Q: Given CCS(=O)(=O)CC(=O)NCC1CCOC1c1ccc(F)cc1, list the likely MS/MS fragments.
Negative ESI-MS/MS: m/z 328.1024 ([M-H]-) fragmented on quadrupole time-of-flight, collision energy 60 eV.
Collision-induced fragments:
major [>30%]: 63.963, 78.987
moderate [5-30%]: 77.978
minor [<5%]: 107.017
CCS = 175.5
